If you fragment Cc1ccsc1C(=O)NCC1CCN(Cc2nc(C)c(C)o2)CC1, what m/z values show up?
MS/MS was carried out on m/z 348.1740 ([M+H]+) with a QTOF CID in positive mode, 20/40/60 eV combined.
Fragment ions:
- s (over 30%): 348.175 [C18H26N3O2S+] / 251.122 [C13H19N2OS+] / 125.006 [C6H5OS+]
- m (5 to 30%): 239.122 [C12H19N2OS+] / 127.003 / 110.097 [C7H12N+] / 110.061 [C6H8NO+]
- w (up to 5%): 253.119 / 208.080 [C11H14NOS+] / 98.097 [C6H12N+] / 97.011 [C5H5S+]
Collision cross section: 184.6
